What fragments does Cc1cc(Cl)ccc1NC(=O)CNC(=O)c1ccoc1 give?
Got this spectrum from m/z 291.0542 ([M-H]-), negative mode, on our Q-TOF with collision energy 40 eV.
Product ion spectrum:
big peaks: [140.0273]
mid-size peaks: [94.0296; 106.0294; 122.0248; 150.0191; 223.0281]
